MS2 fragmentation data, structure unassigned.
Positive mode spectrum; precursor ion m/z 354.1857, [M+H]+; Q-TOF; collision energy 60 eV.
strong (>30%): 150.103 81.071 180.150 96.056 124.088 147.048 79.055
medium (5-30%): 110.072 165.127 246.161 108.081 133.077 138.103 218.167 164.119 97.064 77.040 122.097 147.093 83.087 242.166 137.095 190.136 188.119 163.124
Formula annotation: C17H27N3O3S
Canonical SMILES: CC1(C)C(c2cc(NC(=O)CC3CCCS(=O)(=O)C3)[nH]n2)C1(C)C
